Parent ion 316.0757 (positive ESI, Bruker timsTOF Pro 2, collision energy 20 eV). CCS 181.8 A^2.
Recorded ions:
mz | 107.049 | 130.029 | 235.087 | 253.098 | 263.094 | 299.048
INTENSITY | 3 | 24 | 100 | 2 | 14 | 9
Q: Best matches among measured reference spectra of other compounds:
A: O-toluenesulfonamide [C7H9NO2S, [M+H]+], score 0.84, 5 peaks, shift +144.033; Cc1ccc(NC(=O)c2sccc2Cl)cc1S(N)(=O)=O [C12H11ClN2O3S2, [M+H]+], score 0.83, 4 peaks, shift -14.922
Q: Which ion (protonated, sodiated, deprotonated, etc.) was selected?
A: [M+H]+
Q: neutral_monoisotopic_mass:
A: 315.0678
Q: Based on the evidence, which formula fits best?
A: C15H13N3O3S
Q: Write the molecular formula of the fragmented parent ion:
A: C15H14N3O3S+
Q: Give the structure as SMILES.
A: Cc1ccc(NC(=O)c2cccc(C#N)c2)cc1S(N)(=O)=O
